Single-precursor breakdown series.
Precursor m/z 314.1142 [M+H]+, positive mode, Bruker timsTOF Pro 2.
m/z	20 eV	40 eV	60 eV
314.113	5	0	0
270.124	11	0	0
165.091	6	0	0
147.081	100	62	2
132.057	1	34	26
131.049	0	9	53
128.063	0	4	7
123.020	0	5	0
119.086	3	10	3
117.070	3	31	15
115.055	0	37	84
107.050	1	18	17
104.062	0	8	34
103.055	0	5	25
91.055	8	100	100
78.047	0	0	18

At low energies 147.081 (C10H11O+) dominates the spectrum; 91.055 (C7H7+) does so at high energies.
Question: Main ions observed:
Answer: 270.124 C15H16N3O2+, 147.081 C10H11O+, 132.057 C7H6N3+, 131.049 C9H7O+, 119.086 C9H11+, 117.070 C9H9+, 115.055 C9H7+, 107.050 C7H7O+
Question: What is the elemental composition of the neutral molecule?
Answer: C16H15N3O4
Question: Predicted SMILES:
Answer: c1(C(=O)NC2(c3ccc(OC)cc3)CC2)cnc(C(=O)O)cn1
